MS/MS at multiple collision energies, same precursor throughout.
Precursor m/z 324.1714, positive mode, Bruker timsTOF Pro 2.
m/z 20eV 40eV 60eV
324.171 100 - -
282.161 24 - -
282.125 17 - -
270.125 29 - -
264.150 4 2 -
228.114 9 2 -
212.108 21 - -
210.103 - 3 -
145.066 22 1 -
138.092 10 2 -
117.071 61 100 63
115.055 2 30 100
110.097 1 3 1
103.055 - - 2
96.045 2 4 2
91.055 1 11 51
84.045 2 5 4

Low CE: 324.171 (C19H22N3O2+) most intense. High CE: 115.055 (C9H7+) most intense.
{"adduct": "[M+H]+", "fragments": "282.161 C17H20N3O+; 282.125 C16H16N3O2+; 270.125 C15H16N3O2+; 212.108 C14H14NO+; 138.092 C8H12NO+; 117.071 C9H9+; 115.055 C9H7+; 91.055 C7H7+", "formula": "C19H21N3O2", "smiles": "O=C1CC(c2noc(C3(c4ccccc4)CC3)n2)CN1CC1CC1"}
